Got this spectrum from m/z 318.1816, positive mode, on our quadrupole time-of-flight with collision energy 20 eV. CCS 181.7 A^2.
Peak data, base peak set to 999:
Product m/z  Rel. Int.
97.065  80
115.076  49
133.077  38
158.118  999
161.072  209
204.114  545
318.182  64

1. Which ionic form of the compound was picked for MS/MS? [M+H]+
2. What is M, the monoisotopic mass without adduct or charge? 317.1739
3. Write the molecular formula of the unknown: C17H23N3O3
4. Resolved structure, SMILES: C1(CO)(N(C)Cc2nc(-c3cccc(C)c3)no2)CCOCC1
